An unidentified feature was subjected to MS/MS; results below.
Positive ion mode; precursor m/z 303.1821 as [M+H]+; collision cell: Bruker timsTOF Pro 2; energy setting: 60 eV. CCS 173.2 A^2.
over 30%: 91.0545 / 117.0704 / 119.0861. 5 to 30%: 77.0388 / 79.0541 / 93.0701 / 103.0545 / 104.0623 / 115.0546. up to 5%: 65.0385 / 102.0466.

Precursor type [M+H]+; M(neutral) = 303.1821 - 1.0073 = 302.1748 Da.
16 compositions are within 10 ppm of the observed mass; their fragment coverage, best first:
C16H22N4O2 +1.8 ppm, 100%
C9H22N10S -0.5 ppm, 94%
C14H21F3N4 +9.9 ppm, 94%
Formula C16H22N4O2 matches the most product ion signal (+1.8 ppm, 8 rings plus double bonds).
Major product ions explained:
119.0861 C9H11+, loss of C7H12N4O2
117.0704 C9H9+, loss of C7H14N4O2
115.0546 C9H7+, loss of C7H16N4O2
104.0623 C8H8+, loss of C8H15N4O2
103.0545 C8H7+, loss of C8H16N4O2
91.0545 C7H7+, loss of C9H16N4O2; benzyl/tropylium
77.0388 C6H5+, loss of C10H18N4O2; phenyl
Substructures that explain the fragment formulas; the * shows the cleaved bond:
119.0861 *Cc1ccccc1CC
117.0704 *Cc1ccccc1CC
104.0623 *c1ccccc1CC
103.0545 *c1ccccc1CC
The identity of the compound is CCc1ccccc1CNC(=O)Nc1ccn(CCOC)n1, formula C16H22N4O2.
Be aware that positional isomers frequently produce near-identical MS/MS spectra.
